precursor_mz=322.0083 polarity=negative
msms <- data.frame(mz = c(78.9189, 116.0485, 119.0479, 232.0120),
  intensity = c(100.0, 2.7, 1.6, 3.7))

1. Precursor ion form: [M-H]-
2. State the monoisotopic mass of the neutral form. 323.0157
3. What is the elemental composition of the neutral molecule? C14H14BrNO3
4. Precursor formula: C14H13BrNO3-
5. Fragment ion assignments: 78.9189 Br-
6. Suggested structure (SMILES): COC(CNC(=O)c1coc(Br)c1)c1ccccc1
7. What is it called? 5-bromo-N-(2-methoxy-2-phenylethyl)furan-3-carboxamide
8. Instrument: Bruker timsTOF Pro 2
9. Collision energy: 40 eV
10. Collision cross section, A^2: 167.9
